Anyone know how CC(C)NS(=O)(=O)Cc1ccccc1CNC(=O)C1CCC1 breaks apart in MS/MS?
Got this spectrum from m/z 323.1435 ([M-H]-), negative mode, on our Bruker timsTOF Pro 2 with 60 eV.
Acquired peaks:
63.962	56 = O2S-
98.059	15 = C5H8NO-
104.016	14 = C3H6NOS-
105.996	100 = C2H4NO2S-
116.051	19 = C8H6N-
117.044	9
122.027	46 = C3H8NO2S-
162.092	12 = C10H12NO-
CCS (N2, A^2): 186.8
